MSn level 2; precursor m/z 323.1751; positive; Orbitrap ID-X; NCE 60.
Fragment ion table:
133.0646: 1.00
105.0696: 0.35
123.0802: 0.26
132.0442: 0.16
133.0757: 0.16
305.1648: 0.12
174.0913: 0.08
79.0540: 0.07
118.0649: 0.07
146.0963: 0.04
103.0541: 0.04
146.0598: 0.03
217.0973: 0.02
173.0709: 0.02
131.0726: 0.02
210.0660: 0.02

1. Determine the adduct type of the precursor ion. [M+H]+
2. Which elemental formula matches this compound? C20H22N2O2
3. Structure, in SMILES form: Cc1cc(C)cc(C(=O)Nc2cccc(N3CCCCC3=O)c2)c1
